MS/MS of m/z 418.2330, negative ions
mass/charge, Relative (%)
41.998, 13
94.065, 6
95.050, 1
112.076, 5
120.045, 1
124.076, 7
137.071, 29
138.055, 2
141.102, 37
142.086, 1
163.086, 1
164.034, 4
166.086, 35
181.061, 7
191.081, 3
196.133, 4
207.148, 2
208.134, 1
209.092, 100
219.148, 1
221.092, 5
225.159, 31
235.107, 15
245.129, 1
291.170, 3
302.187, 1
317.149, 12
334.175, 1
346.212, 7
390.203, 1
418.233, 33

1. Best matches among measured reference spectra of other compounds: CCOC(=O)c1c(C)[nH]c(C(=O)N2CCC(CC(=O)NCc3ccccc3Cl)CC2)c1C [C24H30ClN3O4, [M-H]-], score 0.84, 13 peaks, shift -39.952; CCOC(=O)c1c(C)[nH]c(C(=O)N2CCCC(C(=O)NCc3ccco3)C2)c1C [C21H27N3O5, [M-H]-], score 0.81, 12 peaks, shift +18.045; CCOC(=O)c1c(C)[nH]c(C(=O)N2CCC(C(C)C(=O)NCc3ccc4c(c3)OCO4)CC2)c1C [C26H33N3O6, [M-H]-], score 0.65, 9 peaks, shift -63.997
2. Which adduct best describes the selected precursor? [M-H]-
3. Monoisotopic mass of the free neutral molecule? 419.2420
4. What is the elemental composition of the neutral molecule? C22H33N3O5
5. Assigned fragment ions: 209.092 C10H13N2O3-, 166.086 C9H12NO2-, 141.102 C7H13N2O-
6. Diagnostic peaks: 41.998 = cyanate
7. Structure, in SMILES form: CCOC(=O)c1c(C)[nH]c(C(=O)N2CCC(CC(=O)NCC3CCCO3)CC2)c1C
8. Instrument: Orbitrap ID-X
9. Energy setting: NCE 45%
